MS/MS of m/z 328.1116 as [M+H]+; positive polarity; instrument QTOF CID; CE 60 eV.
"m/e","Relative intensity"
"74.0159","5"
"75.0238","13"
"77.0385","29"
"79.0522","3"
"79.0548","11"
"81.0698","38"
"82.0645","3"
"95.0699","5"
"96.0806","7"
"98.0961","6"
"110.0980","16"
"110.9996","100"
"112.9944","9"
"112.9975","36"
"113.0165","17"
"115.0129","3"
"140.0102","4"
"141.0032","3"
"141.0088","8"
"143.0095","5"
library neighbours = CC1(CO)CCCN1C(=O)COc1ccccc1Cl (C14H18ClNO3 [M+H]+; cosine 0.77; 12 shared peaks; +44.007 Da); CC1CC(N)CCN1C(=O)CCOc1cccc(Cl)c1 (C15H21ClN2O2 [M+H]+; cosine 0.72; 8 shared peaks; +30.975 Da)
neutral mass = 327.1041
formula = C17H17N3O2S
precursor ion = C17H18N3O2S+
fragments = 110.0980 C7H12N+, 81.0698 C6H9+, 79.0548 C6H7+, 77.0385 C6H5+, 75.0238 C6H3+
smiles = N#Cc1csc(C(=O)N2CCC(O)(Cc3ccncc3)CC2)c1
name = 5-{4-hydroxy-4-[(pyridin-4-yl)methyl]piperidine-1-carbonyl}thiophene-3-carbonitrile
